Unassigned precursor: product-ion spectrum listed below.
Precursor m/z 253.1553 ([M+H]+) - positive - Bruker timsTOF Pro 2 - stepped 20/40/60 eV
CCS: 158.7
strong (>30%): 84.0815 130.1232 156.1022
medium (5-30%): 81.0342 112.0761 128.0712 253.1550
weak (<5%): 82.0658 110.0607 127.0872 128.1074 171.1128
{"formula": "C13H20N2O3", "smiles": "CCOCC1CCN(C(=O)NCc2ccoc2)C1"}
